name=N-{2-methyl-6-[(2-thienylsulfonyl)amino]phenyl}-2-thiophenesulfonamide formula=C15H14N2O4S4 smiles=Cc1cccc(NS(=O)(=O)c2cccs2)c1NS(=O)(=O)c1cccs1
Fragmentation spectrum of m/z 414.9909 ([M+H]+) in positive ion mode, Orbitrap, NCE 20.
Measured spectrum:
{"mzs": [121.0757,203.0635,233.0209,268.0338],
 "intensities": [100,9,7,40],
 "ion": ["C7H9N2+","","","C11H12N2O2S2+"]}
